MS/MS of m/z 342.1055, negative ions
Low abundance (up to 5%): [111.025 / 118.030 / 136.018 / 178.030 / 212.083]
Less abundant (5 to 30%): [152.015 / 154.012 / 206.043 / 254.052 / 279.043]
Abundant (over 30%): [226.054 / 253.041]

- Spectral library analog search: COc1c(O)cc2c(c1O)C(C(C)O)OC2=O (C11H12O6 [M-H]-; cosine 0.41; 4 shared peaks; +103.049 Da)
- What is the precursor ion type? [M-H]-
- Computed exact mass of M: 343.1132
- Possible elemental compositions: C18H15F2N3O2 (-1.3 ppm), C8H19ClFN9OS (+6.4 ppm), C12H17F4N3O4 (-8.0 ppm); 72 CHNOPSFCl formulas within 10 ppm
- Give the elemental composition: C18H15F2N3O2
- Proposed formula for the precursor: C18H14F2N3O2-
- Fragment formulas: 254.052 C14H6F2N3-; 212.083 C12H10N3O-; 154.012 C7H2F2NO-; 118.030 C7H4NO-
- what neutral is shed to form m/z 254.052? C4H8O2
- SMILES: CC(C)c1noc(-c2ccccc2C(=O)Nc2ccc(F)cc2F)n1
- Instrument: Bruker timsTOF Pro 2
- Which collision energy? 40 eV
- Collision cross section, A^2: 178.5
